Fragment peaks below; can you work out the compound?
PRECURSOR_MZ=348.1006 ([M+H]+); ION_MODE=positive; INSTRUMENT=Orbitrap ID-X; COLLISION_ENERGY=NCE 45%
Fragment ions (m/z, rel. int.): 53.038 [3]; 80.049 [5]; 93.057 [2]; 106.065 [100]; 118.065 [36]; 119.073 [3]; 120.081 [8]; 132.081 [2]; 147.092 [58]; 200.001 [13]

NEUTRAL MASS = 347.0940
PRECURSOR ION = C16H18N3O4S+
FRAGMENTS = 147.092 C9H11N2+; 118.065 C8H8N+; 106.065 C7H8N+
FORMULA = C16H17N3O4S
RDBE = 10
GROUPS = nitro; sulfonamide; benzene ring; pyridine; pyrrolidine
SMILES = Cc1cccc([N+](=O)[O-])c1S(=O)(=O)N1CCC(c2ccccn2)C1
